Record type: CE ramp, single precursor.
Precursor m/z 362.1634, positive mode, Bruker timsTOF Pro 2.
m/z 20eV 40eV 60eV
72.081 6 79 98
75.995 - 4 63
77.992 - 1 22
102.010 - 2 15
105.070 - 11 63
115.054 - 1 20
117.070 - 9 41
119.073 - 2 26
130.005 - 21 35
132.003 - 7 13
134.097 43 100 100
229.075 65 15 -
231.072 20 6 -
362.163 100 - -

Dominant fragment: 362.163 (C19H25ClN3O2+) at low energy, 134.097 (C9H12N+) at high energy.
Which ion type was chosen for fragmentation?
[M+H]+
MS2 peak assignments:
229.075 C10H14ClN2O2+; 134.097 C9H12N+; 130.005 C5H5ClNO+; 119.073 C8H9N+; 117.070 C9H9+; 115.054 C9H7+; 105.070 C8H9+; 102.010 C4H5ClN+
Predicted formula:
C19H24ClN3O2
Enter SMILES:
Cc1noc(Cl)c1CC(=O)NCC(C)(C)N1CCc2ccccc2C1
